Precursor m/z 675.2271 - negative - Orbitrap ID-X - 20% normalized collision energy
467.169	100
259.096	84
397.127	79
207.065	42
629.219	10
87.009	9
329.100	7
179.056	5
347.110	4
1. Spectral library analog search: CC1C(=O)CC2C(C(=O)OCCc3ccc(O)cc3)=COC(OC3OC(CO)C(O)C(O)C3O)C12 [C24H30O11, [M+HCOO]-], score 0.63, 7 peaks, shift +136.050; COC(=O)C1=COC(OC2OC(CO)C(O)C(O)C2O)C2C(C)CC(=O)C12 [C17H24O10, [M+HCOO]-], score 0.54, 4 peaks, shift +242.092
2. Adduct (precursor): [M+HCOO]-
3. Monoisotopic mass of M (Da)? 630.2312
4. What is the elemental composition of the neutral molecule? C32H38O13
5. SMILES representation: CC=C1C(OC2OC(CO)C(O)C(O)C2O)OC=C(C(=O)OCCc2ccc(O)cc2)C1CC(=O)OCCc1ccc(O)cc1
6. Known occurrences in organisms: Fraxinus ornus, Fraxinus griffithii, Fraxinus formosana
